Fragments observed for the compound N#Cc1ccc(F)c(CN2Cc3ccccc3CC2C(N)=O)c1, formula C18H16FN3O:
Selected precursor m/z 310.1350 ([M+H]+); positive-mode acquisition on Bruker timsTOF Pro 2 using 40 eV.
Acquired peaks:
**above 30% of base peak** 134.0407
**5-30%** 130.0655, 263.0984, 265.1142
**below 5%** 107.0298
CCS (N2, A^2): 172.8
